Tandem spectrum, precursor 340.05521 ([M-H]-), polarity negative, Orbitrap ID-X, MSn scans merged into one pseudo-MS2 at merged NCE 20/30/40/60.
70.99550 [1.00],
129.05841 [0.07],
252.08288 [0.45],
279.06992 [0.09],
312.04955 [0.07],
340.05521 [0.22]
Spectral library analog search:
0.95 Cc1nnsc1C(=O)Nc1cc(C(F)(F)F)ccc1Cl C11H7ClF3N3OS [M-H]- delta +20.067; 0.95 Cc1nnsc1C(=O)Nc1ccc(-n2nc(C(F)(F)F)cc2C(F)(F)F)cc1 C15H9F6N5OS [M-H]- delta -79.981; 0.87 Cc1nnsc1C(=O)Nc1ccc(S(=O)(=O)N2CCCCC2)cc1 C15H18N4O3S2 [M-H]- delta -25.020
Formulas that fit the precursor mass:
C9H16FN5O4S2 (-0.8 ppm), C17H12FN3O2S (-2.8 ppm), C18H16NO2PS (-4.3 ppm), C15H11F4N3S (+4.4 ppm), C19H16ClNOS (-4.8 ppm); 53 CHNOPSFCl formulas within 5 ppm
Give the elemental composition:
C17H12FN3O2S
Groups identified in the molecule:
amide; ketone; benzene ring; aryl fluoride
Give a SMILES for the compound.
Cc1nnsc1C(=O)Nc1ccc(C(=O)c2ccc(F)cc2)cc1
